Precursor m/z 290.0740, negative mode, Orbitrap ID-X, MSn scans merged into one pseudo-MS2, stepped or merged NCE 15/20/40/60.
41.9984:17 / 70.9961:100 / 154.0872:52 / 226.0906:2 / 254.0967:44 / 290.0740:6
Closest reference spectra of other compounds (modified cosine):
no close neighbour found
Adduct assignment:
[M+Cl]-
Theoretical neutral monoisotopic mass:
255.1041
Composition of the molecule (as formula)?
C11H17N3O2S
What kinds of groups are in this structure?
amide; alcohol
Structure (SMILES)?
Cc1nnsc1C(=O)NCC1(O)CCCCC1
